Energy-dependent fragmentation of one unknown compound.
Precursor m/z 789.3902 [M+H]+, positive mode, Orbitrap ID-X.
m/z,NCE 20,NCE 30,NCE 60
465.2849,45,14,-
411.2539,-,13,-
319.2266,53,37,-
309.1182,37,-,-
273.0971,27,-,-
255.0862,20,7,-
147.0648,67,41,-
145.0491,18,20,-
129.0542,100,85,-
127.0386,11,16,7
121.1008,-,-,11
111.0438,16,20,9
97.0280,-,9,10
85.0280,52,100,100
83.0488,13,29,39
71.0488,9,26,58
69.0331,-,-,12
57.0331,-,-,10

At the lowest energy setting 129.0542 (C6H9O3+) is the base peak; at the highest, 85.0280 (C4H5O2+) is.
1. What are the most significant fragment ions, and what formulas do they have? 465.2849 C26H41O7+, 411.2539 C26H35O4+, 319.2266 C20H31O3+, 309.1182 C12H21O9+, 273.0971 C12H17O7+, 255.0862 C12H15O6+, 147.0648 C6H11O4+, 145.0491 C6H9O4+
2. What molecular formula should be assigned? C38H60O17
3. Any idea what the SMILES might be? C=C1CC23CCC4C(C)(C(=O)OC5OC(CO)C(O)C(O)C5O)CCCC4(C)C2CCC1(OC1OC(CO)C(O)C(O)C1OC1OC(C)C(O)C(O)C1O)C3
4. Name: Dulcoside A
